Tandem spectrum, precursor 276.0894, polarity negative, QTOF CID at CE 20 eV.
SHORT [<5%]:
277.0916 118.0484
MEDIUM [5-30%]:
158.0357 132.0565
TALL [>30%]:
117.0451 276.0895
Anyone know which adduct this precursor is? [M-H]-
Determine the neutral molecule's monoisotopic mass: 277.0964
Deduce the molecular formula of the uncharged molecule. C15H11N5O
Parent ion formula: C15H10N5O-
Exercise: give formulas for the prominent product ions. 158.0357 C8H4N3O-, 132.0565 C7H6N3-, 117.0451 C7H5N2-
In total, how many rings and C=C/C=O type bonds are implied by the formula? 13
Give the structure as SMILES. O=C(Nc1ccc2c[nH]nc2c1)c1cnn2ccccc12
